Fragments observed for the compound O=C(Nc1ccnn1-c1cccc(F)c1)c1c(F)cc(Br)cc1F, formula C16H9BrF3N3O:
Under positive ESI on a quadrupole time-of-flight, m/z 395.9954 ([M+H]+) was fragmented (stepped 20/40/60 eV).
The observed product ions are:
112.012	5
140.007	8
179.062	5
190.931	7
218.926	100
395.996	69
Collision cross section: 178.3
